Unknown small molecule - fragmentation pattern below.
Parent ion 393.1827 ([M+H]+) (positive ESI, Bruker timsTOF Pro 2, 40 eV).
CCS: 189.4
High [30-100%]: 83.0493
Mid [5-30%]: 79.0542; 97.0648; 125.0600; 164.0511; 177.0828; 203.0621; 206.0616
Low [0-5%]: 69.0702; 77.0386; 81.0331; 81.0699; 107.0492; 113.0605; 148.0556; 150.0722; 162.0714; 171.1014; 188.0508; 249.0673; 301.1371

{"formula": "C20H25FN2O5", "smiles": "CCOC1COCCC1CC(=O)NC(Cc1c[nH]c2cc(F)ccc12)C(=O)O"}
